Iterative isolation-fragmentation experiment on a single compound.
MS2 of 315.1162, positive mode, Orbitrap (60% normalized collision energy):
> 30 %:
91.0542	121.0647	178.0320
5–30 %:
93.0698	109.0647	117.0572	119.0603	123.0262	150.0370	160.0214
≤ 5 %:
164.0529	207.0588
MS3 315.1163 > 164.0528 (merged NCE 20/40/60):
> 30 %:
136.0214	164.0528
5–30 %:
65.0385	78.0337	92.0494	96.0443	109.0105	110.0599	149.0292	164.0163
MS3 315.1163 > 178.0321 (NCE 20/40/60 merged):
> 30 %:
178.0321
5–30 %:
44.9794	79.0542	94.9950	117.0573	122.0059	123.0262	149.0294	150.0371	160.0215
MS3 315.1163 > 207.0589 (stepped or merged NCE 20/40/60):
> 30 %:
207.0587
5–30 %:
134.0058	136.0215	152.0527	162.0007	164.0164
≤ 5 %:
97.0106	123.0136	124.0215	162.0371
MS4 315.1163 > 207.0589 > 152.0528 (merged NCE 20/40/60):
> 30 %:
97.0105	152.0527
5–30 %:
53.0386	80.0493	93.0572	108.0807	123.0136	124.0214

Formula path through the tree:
C17H19N2O2S+ -(C8H11NO)-> C9H8NOS+
C17H19N2O2S+ -(C7H8O)-> C10H11N2OS+ -(C2HNO)-> C8H10NS+
adduct	[M+H]+
formula	C17H18N2O2S
smiles	CCn1c(C(=O)NCc2ccccc2OC)cc2sccc21
name	4-ETHYL-N-[(2-METHOXYPHENYL)METHYL]-4H-THIENO[3,2-B]PYRROLE-5-CARBOXAMIDE
